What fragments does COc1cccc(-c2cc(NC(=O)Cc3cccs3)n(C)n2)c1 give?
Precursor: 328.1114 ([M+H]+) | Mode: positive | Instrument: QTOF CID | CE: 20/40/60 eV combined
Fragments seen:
[328.112,100]
[230.093,99]
[204.114,36]
[215.069,26]
[97.011,20]
[189.090,19]
[161.094,19]
[187.076,19]
[83.024,10]
[172.055,7]
[205.112,6]
